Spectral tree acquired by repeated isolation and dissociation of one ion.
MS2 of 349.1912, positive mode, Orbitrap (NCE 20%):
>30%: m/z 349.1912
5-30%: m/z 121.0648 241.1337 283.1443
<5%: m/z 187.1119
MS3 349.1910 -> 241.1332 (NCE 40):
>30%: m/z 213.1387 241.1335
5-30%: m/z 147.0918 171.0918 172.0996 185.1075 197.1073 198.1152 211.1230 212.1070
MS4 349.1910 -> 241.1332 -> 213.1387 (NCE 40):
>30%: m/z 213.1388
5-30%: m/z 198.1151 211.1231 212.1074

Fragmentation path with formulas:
C22H25N2O2+ -(C7H8O)-> C15H17N2O+ -(CO)-> C14H17N2+
Precursor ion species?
[M+H]+
Based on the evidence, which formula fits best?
C22H24N2O2
Translate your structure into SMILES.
COc1cccc(CN2C(=O)C3CCCC3=Nc3cc(C)c(C)cc32)c1
